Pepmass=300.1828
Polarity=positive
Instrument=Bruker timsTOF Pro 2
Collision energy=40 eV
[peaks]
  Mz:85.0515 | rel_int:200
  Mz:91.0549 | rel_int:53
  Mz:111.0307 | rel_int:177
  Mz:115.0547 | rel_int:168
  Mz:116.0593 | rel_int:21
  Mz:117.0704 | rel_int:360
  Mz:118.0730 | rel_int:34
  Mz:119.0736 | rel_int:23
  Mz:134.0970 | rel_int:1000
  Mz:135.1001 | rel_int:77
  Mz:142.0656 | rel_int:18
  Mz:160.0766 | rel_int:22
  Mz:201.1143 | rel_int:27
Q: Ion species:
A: [M+H]+
Q: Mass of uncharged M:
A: 299.1746
Q: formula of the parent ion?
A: C16H22N5O+
Q: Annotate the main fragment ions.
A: 134.0970 C9H12N+, 117.0704 C9H9+, 115.0547 C9H7+, 111.0307 C3H3N4O+, 85.0515 C2H5N4+
Q: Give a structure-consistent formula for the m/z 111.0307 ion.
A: C3H3N4O+
Q: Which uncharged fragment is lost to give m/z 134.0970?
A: C7H10N4O
Q: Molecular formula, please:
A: C16H21N5O
Q: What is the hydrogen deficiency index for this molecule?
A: 9
Q: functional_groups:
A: urea, benzene ring
Q: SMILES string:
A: CC(C)(C)n1cnc(NC(=O)NC2(c3ccccc3)CC2)n1
